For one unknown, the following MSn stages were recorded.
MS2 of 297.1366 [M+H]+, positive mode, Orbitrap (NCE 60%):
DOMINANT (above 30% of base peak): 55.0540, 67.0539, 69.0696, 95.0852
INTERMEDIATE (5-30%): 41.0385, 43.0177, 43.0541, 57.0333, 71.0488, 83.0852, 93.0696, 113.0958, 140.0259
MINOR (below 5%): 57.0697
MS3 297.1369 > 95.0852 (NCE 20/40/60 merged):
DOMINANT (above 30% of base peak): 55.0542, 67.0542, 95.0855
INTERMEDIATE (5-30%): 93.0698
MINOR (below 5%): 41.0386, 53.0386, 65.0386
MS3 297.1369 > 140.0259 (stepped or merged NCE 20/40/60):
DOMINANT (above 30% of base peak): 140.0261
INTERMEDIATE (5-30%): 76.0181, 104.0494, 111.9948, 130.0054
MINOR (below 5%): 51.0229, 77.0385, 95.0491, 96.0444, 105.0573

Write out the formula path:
C15H22ClN2O2+ -(C8H11ClN2O2)-> C7H11+
C15H22ClN2O2+ -(C8H15NO2)-> C7H7ClN+
1. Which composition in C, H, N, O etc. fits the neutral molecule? C15H21ClN2O2
2. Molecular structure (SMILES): CCC1(C(=O)NC(C)c2ccc(Cl)cn2)CCOCC1
